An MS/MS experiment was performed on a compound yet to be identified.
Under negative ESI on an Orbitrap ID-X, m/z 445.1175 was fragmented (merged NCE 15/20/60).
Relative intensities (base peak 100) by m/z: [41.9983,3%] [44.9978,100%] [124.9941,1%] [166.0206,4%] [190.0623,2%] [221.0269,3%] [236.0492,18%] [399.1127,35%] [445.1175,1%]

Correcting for [M+HCOO]-, the parent compound comes out at 445.1175 - 44.9982 = 400.1193 Da.
At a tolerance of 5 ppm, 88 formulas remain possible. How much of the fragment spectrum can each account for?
C20H21FN4S2 +0.3 ppm, 100%
C10H19F3N10S2 +1.3 ppm, 100%
C19H20N4O4S -3.1 ppm, 98%
Both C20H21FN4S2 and C19H20N4O4S rationalize the MS/MS pattern to the same extent, and the correct formula is C19H20N4O4S (-3.1 ppm, RDBE 12).
Sub-formulas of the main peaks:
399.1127 C19H19N4O4S-, loss of formic acid from the adduct (CH2O2)
236.0492 C10H10N3O2S-, loss of C10H11NO4
166.0206 C7H6N2OS-, loss of C13H15N2O5
41.9983 CNO-, loss of C19H21N3O5S; cyanate
Spectrum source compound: n1(CC(=O)NCc2cccc(OC)c2)ncc2c(c1=O)N(C1CC1)C(=O)CS2, C19H20N4O4S.
